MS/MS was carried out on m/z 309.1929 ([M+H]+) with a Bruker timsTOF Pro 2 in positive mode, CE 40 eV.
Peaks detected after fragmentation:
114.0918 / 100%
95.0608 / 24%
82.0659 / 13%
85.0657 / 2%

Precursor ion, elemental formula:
C15H25N4O3+
Label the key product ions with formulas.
114.0918 C6H12NO+; 95.0608 C5H7N2+; 82.0659 C5H8N+
Ion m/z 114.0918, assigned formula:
C6H12NO+
The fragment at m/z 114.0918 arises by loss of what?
C9H13N3O2
MolecularFormula:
C15H24N4O3
Resolved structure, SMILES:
CNC(=O)C1(COC)CCCN1C(=O)CCc1cnn(C)c1
What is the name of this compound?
2-(methoxymethyl)-N-methyl-1-[3-(1-methyl-1H-pyrazol-4-yl)propanoyl]pyrrolidine-2-carboxamide
